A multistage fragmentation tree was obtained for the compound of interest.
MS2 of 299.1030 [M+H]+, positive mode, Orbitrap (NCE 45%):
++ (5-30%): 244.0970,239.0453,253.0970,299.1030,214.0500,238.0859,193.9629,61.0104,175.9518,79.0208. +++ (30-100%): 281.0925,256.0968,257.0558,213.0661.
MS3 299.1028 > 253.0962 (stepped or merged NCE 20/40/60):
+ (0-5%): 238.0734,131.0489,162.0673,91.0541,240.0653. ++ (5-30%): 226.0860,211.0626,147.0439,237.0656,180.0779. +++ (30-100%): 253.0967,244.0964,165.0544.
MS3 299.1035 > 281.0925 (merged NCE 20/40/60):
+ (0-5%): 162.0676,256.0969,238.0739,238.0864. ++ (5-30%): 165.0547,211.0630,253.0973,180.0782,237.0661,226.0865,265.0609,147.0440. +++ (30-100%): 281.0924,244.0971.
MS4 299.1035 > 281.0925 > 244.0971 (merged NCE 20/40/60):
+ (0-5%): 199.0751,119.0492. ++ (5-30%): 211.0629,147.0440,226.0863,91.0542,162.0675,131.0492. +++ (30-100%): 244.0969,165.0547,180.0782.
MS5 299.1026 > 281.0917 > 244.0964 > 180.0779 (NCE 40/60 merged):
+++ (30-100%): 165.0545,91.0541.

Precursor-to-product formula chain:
C16H15N2O4+ -(CH2O2)-> C15H13N2O2+
C16H15N2O4+ -(H2O)-> C16H13N2O3+
1. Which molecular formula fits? C16H14N2O4
2. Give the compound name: amlexanox
3. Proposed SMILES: CC(C)c1ccc2oc3nc(N)c(C(=O)O)cc3c(=O)c2c1
